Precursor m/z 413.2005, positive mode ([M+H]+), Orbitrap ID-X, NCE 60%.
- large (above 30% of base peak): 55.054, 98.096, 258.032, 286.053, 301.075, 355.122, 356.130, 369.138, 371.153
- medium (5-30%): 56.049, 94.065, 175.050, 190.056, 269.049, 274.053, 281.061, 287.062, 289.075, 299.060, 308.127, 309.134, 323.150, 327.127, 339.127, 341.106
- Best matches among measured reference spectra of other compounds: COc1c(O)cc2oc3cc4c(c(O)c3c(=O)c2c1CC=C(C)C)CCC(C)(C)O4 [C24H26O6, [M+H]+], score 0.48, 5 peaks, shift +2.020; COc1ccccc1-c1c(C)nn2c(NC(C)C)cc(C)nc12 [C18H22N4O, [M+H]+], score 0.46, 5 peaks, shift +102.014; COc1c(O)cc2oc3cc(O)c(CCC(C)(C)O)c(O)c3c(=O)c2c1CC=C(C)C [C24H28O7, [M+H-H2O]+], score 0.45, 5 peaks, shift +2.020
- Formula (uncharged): C22H28N4O2S
- Label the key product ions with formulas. 356.130 C18H20N4O2S+, 301.075 C14H13N4O2S+, 98.096 C6H12N+
- Mass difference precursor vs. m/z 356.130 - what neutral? C4H9
- Elucidated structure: CCCOc1ccc(-c2nc(SC)nc(N3CCC(C)CC3)c2C#N)cc1OC
